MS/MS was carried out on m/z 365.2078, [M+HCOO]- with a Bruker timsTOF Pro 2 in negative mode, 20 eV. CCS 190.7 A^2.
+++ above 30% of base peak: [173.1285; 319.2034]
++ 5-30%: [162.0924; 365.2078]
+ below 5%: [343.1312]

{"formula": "C18H28N2O3", "neutral_losses": "CH2O2 (formic acid from the adduct) to 319.2034", "smiles": "c1ccc2c(c1)C(C(C)NC(=O)NC(CCO)C(C)(C)C)CO2", "name": "1-[1-(2,3-dihydro-1-benzofuran-3-yl)ethyl]-3-(1-hydroxy-4,4-dimethylpentan-3-yl)urea"}
